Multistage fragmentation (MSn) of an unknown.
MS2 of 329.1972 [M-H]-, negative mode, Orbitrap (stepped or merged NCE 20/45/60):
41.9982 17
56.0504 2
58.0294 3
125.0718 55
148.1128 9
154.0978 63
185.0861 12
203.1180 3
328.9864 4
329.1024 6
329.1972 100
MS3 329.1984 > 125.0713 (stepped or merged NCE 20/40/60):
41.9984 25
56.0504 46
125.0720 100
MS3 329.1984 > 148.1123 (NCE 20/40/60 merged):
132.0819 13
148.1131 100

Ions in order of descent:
C18H25N4O2- -(C12H16N2O)-> C6H9N2O-
C18H25N4O2- -(C8H11N3O2)-> C10H14N-
Q: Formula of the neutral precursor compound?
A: C18H26N4O2
Q: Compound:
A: N-(4-Tert-butylphenyl)-3-(3-oxopiperazin-1-yl)azetidine-1-carboxamide
Q: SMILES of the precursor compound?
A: C1(=O)CN(C2CN(C(=O)Nc3ccc(C(C)(C)C)cc3)C2)CCN1
